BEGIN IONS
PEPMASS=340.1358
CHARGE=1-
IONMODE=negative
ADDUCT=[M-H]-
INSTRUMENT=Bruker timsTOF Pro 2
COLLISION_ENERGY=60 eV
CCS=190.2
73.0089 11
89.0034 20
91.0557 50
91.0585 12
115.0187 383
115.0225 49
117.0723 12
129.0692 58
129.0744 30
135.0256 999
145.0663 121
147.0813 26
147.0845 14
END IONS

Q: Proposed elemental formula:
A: C20H20FNO3
Q: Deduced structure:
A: Cc1ccc(CC(CO)CNC(=O)c2cc3cc(F)ccc3o2)cc1
Q: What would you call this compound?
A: 5-fluoro-N-{3-hydroxy-2-[(4-methylphenyl)methyl]propyl}-1-benzofuran-2-carboxamide
